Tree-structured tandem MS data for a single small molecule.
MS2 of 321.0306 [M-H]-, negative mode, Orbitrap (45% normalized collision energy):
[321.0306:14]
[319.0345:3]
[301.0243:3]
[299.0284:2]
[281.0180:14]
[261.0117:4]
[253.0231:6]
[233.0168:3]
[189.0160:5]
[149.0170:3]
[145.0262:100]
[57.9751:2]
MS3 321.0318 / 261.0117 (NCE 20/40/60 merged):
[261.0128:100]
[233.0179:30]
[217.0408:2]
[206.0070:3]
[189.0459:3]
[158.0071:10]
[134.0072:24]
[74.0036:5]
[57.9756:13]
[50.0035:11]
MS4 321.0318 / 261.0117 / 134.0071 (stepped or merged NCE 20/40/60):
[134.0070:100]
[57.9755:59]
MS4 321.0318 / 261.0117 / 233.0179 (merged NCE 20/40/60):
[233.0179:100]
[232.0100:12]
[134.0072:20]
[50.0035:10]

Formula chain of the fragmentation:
C15H8F3N2OS-, minus F3H3 gives C15H5N2OS-, minus C8HNO gives C7H4NS-
C15H8F3N2OS-, minus F3H3 gives C15H5N2OS-, minus CO gives C14H5N2S-
Q: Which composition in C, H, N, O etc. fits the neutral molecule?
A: C15H9F3N2OS
Q: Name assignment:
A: N-(1,3-benzothiazol-2-yl)-2-(trifluoromethyl)benzamide
Q: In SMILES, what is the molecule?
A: O=C(Nc1nc2ccccc2s1)c1ccccc1C(F)(F)F
